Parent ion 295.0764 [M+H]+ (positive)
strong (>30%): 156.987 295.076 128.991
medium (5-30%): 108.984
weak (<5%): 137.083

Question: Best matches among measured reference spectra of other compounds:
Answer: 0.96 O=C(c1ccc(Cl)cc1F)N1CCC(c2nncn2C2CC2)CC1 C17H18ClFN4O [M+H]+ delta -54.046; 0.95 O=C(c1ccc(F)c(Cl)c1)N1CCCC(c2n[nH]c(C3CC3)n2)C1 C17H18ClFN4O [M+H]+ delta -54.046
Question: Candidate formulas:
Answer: C13H12ClFN4O (+2.6 ppm), C8H17F3N2O2S2 (+2.6 ppm), C10H18ClF3O2S (+7.9 ppm); 54 CHNOPSFCl formulas within 10 ppm
Question: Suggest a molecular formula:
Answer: C13H12ClFN4O
Question: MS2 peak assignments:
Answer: 156.987 C7H3ClFO+; 128.991 C6H3ClF+; 108.984 C6H2Cl+
Question: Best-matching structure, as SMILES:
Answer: O=C(c1cc(Cl)ccc1F)N1CCC(c2nnc[nH]2)C1
Question: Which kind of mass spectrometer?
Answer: Bruker timsTOF Pro 2
Question: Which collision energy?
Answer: 20/40/60 eV combined
Question: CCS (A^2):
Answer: 164.7
